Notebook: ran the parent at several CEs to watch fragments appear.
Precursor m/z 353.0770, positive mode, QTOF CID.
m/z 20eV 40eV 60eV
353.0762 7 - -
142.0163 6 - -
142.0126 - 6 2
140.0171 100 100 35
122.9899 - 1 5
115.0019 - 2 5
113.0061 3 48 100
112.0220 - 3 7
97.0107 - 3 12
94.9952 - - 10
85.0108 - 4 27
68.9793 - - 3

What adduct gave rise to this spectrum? [M+H]+
What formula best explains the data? C16H14F2N2O3S
Annotated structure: NC(=O)c1csc(CN2CC3Oc4c(F)ccc(F)c4OC3C2)c1
